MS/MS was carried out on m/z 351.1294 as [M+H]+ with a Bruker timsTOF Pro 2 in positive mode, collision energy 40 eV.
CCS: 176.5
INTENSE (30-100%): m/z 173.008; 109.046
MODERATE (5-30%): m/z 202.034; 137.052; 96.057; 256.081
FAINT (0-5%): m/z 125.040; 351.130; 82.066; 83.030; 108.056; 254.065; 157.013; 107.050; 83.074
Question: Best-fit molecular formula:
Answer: C16H19FN4O2S
Question: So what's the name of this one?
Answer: N-[1-(2-fluoro-6-methylbenzenesulfonyl)piperidin-4-yl]pyridazin-3-amine
Question: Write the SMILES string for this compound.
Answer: c1ccnnc1NC1CCN(S(=O)(=O)c2c(C)cccc2F)CC1
